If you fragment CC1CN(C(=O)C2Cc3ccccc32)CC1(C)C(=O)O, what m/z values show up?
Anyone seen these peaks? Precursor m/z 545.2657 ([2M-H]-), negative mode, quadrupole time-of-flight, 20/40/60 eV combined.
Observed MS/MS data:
103.055: 2 / 140.072: 2 / 142.087: 22 / 146.061: 4 / 228.139: 16 / 272.130: 100.
